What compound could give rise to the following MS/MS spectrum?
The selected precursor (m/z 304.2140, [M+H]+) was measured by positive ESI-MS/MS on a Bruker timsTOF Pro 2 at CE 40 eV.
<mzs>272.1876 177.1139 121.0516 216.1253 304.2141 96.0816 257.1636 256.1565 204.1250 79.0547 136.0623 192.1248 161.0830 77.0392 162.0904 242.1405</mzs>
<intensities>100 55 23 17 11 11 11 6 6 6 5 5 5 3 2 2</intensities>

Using [M+H]+, the arithmetic 304.2140 - 1.0073 gives 303.2067 Da for M.
Exam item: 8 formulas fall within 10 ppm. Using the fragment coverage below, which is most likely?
C16H25N5O +2.7 ppm, 97%
C14H30N3O2P -2.8 ppm, 98%
C15H30ClN3O -3.4 ppm, 93%
Parsimony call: C16H25N5O (+2.7 ppm, RDBE 7) beats C14H30N3O2P, which covers the fragments equally but needs more heteroatom kinds.
Reading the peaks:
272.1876 C15H22N5+, loss of methanol (CH4O)
256.1565 C14H18N5+, loss of C2H8O
216.1253 C11H14N5+, loss of C5H12O
204.1250 C10H14N5+, loss of C6H12O
177.1139 C9H13N4+, loss of C7H13NO
136.0623 C5H6N5+, loss of C11H20O
121.0516 C5H5N4+, loss of C11H21NO
96.0816 C6H10N+, loss of C10H16N4O
79.0547 C6H7+, loss of C10H19N5O
Fragmentation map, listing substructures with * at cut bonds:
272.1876 *C1(CNc2ccc3nnc(C(C)(C)C)n3n2)CCCC1
216.1253 *c1nnc2ccc(NCC3(*)CCCC3)nn12
204.1250 *CNc1ccc2nnc(C(C)(C)C)n2n1
177.1139 *c1ccc2nnc(C(C)(C)C)n2n1
Match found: C16H25N5O / COC1(CNc2ccc3nnc(C(C)(C)C)n3n2)CCCC1
